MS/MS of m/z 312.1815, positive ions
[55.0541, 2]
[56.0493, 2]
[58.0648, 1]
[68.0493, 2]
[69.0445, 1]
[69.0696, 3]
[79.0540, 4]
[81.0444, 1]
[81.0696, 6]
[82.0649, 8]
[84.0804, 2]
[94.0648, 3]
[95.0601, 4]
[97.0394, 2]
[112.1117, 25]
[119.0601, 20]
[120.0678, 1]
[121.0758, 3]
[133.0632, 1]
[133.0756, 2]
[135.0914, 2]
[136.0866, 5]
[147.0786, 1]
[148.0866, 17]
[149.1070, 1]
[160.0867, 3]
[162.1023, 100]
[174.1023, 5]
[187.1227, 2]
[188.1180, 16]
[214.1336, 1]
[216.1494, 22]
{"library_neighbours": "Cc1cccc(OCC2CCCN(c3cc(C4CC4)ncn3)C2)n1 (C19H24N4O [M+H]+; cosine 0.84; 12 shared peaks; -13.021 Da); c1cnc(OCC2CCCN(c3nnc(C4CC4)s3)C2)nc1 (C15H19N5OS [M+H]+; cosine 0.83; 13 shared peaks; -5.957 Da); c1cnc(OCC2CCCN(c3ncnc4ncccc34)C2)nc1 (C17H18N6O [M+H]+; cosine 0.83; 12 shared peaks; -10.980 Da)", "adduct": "[M+H]+", "candidate_formulas": "C17H21N5O (-1.2 ppm), C12H21F4N5 (+2.9 ppm), C16H25NO5 (+3.1 ppm), C14H27F2NO2S (+3.8 ppm), C14H22FN5O2 (-4.9 ppm); 10 CHNOPSFCl formulas within 5 ppm", "formula": "C17H21N5O", "fragments": "216.1494 C13H18N3+; 162.1023 C9H12N3+; 119.0601 C7H7N2+", "smiles": "c1cnc(OCC2CCCN(c3ccnc(C4CC4)n3)C2)nc1", "instrument": "Orbitrap ID-X", "collision_energy": "NCE 60%"}
